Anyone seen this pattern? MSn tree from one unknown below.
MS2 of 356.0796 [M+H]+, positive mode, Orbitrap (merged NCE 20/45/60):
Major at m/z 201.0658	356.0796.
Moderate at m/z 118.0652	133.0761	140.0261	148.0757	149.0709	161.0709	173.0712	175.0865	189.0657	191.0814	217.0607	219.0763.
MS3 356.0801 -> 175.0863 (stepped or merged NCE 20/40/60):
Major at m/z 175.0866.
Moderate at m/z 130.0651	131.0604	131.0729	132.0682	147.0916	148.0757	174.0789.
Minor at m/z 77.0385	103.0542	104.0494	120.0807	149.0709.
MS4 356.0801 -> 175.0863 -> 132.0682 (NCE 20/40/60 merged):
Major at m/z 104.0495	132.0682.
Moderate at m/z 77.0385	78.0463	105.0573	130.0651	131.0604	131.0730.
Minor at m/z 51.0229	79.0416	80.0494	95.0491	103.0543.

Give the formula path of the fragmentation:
C18H15ClN3O3+ -(C8H4ClNO2)-> C10H11N2O+ -(C2H3O)-> C8H8N2+
1. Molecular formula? C18H14ClN3O3
2. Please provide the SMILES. Cc1cc(C)c2c3c(oc2n1)C(=O)N(c1cccc(Cl)c1)CC(=O)N3
3. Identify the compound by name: 4-(3-chlorophenyl)-8,10-dimethyl-3,4-dihydro-1H-pyrido[3',2':4,5]furo[3,2-e][1,4]diazepine-2,5-dione
